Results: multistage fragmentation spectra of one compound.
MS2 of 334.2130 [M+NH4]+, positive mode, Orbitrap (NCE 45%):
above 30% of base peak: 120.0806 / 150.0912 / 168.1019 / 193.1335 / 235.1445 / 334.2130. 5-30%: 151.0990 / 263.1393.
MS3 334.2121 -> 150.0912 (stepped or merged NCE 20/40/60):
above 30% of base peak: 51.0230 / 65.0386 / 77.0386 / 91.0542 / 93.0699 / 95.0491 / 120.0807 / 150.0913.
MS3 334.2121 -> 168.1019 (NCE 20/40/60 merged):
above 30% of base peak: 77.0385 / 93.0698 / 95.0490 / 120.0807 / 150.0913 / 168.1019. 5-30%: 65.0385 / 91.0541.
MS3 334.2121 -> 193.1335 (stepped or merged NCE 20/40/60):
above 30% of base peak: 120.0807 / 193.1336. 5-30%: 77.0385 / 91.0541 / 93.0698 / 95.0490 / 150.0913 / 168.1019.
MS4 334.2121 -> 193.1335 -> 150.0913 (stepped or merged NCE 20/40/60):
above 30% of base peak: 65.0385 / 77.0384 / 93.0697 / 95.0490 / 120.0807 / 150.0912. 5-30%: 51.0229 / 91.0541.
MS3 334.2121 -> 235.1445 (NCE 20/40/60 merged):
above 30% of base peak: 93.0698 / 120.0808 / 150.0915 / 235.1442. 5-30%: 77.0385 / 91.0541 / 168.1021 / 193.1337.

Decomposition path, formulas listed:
C18H28N3O3+ -(C9H16N2O2)-> C9H12NO+
C18H28N3O3+ -(C5H9NO)-> C13H19N2O2+
formula: C18H24N2O3
smiles: C1CC1N1CCC(N2CCc3cc(OC)c(OC)cc3C2)C1=O
name: 1-cyclopropyl-3-(6,7-dimethoxy-1,2,3,4-tetrahydroisoquinolin-2-yl)pyrrolidin-2-one
